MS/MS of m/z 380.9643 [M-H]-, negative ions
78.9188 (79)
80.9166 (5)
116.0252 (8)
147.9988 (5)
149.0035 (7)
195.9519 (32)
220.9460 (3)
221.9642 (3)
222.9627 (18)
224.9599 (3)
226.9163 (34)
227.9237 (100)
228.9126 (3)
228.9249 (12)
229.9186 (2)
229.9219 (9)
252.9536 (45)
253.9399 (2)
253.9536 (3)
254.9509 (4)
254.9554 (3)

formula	C11H10BrF3N4OS
diagnostic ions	78.9188 = bromide
smiles	CC(Sc1nc2cc(Br)cnc2[nH]1)C(=O)NCC(F)(F)F
instrument	Bruker timsTOF Pro 2
collision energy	60 eV
ccs	170.3
